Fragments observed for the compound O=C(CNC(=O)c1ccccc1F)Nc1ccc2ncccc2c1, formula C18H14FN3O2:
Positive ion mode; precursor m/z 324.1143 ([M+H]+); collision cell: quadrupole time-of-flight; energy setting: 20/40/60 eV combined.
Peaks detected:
Big peaks:
145.0765 [C9H9N2+] 324.1156 [C18H15FN3O2+]
Mid-size peaks:
117.0577 [C8H7N+] 123.0248 [C7H4FO+] 128.0501 129.0576 [C9H7N+] 146.0686 157.0766 [C10H9N2+] 171.0558 [C10H7N2O+] 267.0933
Small peaks:
95.0298 [C6H4F+] 118.0652 [C8H8N+] 130.0651 [C9H8N+] 144.0689 152.0511 [C8H7FNO+] 278.1094 [C17H13FN3+]
CCS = 181.4
